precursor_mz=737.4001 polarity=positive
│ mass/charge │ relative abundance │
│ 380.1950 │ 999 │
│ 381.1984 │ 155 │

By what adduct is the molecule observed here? [2M+Na]+. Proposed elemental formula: C20H27N3O3. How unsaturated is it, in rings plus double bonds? 9. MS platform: Bruker timsTOF Pro 2. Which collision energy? 20/40/60 eV combined. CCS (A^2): 267.0.
